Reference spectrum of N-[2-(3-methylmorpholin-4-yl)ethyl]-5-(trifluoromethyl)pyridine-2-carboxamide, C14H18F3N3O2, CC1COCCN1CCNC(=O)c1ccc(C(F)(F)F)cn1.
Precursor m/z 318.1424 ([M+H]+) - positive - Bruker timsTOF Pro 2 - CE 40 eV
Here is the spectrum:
| m/z | Abund |
| --- | --- |
| 128.107 | 3 |
| 146.022 | 42 |
| 164.033 | 4 |
| 173.033 | 47 |
| 174.017 | 32 |
| 192.028 | 3 |
| 199.048 | 4 |
| 217.059 | 100 |
